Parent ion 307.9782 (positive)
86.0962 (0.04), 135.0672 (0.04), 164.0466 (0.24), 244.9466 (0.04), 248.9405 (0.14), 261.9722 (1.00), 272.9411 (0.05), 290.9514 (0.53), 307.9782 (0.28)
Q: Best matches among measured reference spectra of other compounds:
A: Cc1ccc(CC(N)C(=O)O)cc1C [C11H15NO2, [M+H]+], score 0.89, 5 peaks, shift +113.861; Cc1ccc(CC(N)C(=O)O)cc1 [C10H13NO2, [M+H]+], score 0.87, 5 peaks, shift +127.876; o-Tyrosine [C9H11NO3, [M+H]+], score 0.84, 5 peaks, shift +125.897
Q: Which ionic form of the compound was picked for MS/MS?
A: [M+H]+
Q: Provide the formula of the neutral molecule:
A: C9H10INO3
Q: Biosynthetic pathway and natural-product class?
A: Amino acids and Peptides / Small peptides
Q: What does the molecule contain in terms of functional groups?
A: carboxylic acid; phenol; primary amine; benzene ring
Q: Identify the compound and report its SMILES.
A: NC(Cc1ccc(O)c(I)c1)C(=O)O
Q: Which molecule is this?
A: 3-Iodo-L-tyrosine
Q: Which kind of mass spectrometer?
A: Orbitrap ID-X
Q: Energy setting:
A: NCE 15%
